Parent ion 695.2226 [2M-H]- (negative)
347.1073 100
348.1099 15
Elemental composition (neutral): C17H20N2O4S
Which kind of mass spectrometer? Bruker timsTOF Pro 2
Energy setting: 20 eV
Collision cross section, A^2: 246.2
